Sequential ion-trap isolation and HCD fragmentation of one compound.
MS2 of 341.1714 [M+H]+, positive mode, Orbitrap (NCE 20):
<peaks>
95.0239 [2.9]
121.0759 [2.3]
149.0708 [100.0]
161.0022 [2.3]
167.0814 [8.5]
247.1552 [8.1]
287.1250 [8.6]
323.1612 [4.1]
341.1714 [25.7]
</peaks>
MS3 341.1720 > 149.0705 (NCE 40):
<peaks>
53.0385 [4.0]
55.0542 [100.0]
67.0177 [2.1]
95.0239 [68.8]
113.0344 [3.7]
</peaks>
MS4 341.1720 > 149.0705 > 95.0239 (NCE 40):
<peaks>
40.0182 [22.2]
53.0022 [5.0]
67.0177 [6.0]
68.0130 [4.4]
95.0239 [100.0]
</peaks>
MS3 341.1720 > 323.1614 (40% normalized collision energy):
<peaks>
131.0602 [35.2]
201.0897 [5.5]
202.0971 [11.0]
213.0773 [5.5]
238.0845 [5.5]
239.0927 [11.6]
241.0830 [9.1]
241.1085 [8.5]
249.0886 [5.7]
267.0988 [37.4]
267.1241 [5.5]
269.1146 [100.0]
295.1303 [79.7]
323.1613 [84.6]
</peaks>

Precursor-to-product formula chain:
C17H21N6O2+ -(C9H12N4O)-> C8H9N2O+ -(C4H6)-> C4H3N2O+
C17H21N6O2+ -(H2O)-> C17H19N6O+
Deduce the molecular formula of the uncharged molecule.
C17H20N6O2
Output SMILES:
CCn1c(C)cc2[nH]nc(NC(=O)c3ccnn3C3CCC3)c2c1=O
